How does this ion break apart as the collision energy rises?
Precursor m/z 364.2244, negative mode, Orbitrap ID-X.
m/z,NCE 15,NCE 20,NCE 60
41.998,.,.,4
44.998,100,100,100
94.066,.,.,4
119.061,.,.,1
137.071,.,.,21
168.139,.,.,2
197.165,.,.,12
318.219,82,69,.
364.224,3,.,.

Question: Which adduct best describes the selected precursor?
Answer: [M+HCOO]-
Question: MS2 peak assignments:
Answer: 318.219 C18H28N3O2-
Question: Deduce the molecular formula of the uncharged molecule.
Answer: C18H29N3O2
Question: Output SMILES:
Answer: CCCCNC(=O)CC1CCN(C(=O)c2[nH]c(C)cc2C)CC1
